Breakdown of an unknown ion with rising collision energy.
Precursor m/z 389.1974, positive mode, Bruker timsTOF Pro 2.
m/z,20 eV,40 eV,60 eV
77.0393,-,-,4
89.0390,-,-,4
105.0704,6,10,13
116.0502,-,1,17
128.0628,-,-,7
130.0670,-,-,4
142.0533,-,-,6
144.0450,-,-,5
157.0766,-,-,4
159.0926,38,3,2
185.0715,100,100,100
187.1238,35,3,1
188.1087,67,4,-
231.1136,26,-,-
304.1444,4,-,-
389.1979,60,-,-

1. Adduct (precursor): [M+H]+
2. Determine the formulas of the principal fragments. 231.1136 C13H15N2O2+; 188.1087 C12H14NO+; 187.1238 C12H15N2+; 185.0715 C11H9N2O+; 159.0926 C10H11N2+; 116.0502 C8H6N+; 105.0704 C8H9+
3. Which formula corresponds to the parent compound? C23H24N4O2
4. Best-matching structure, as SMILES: Cc1nn(-c2ccccc2)cc1C(=O)NCc1ccccc1CN1CCCC1=O
